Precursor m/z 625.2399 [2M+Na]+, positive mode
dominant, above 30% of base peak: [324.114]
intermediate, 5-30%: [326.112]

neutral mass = 301.1249
formula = C16H19N3OS
fragments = 324.114 C16H19N3NaOS+
rdbe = 9
instrument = Bruker timsTOF Pro 2
collision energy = stepped 20/40/60 eV
ccs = 258.7
